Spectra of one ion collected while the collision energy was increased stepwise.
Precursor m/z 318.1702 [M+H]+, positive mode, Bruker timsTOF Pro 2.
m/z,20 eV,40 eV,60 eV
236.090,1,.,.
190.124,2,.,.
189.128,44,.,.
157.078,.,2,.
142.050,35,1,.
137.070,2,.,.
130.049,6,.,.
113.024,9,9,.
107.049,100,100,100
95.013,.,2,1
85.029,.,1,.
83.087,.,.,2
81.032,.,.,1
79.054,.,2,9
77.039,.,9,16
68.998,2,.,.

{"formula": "C18H23NO4", "smiles": "O=C(O)C1(C(=O)NCc2ccc(OC3CCCCC3)cc2)CC1"}
